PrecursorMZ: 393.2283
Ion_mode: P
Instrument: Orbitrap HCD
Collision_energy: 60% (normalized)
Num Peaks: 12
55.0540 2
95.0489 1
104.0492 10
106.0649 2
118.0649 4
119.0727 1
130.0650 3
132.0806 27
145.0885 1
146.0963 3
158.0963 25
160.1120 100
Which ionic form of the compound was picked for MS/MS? [M+H]+. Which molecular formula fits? C23H28N4O2. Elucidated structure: N(C)(Cc1nc2cc(C(=O)O)ccc2n1CC)C1CCCN(c2ccccc2)C1.
